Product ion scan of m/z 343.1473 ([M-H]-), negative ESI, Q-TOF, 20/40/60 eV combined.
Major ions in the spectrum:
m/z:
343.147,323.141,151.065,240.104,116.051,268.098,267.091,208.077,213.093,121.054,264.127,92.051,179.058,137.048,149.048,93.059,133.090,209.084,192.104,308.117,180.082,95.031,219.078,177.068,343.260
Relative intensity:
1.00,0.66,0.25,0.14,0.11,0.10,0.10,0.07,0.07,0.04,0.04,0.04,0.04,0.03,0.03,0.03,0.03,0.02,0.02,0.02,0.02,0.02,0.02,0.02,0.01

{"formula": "C19H21FN2O3", "smiles": "COC(=O)c1c(C)[nH]c(C(=O)N(Cc2ccccc2F)C2CC2)c1C"}
